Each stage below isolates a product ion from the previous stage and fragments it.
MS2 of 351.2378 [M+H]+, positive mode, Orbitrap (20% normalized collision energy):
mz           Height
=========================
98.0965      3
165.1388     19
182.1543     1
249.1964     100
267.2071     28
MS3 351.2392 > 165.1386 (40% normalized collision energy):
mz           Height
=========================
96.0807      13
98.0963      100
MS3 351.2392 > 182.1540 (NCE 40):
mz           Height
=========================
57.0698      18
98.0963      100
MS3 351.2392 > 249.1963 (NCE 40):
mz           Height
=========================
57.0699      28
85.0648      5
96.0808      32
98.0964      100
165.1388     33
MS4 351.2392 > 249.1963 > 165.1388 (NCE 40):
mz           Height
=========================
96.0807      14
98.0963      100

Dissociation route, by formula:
C18H31N4O3+ -(C8H14N2O3)-> C10H17N2+
C18H31N4O3+ -(C7H11N3O2)-> C11H20NO+
C18H31N4O3+ -(C3H6N2O2)-> C15H25N2O+ -(C5H8O)-> C10H17N2+
{"formula": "C18H30N4O3", "smiles": "Cc1noc(C2CC(O)CN2CC2CCN(C(=O)CC(C)C)CC2)n1"}
